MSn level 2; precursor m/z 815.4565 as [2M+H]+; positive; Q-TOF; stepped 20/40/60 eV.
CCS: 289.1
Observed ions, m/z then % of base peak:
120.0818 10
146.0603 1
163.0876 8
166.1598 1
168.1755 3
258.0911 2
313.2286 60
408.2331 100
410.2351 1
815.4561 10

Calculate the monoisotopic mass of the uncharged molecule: 407.2243
Give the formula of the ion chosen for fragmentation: C42H67N6O6S2+
Proposed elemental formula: C21H33N3O3S
Calc. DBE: 7
Which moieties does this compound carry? sulfonamide; urea; benzene ring
Tentative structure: CNS(=O)(=O)Cc1ccc(CNC(=O)NC2CCC3(CCCCC3)CC2)cc1
Compound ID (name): 3-({4-[(methylsulfamoyl)methyl]phenyl}methyl)-1-{spiro[5.5]undecan-3-yl}urea
